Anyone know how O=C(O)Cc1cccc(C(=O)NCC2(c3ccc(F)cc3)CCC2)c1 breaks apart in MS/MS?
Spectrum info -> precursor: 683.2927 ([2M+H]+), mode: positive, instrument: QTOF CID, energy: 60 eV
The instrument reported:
intense, 30-100%	180.066 163.092 134.060 109.045
faint, 0-5%	246.113 91.055
CCS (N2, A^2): 252.0
